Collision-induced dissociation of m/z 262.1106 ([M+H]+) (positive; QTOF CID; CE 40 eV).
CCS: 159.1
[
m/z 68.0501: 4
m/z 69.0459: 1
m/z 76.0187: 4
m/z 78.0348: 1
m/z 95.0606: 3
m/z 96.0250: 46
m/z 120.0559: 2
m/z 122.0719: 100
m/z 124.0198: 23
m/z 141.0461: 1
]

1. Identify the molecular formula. C12H12FN5O
2. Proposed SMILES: O=C(NC1CCCn2ncnc21)c1cncc(F)c1
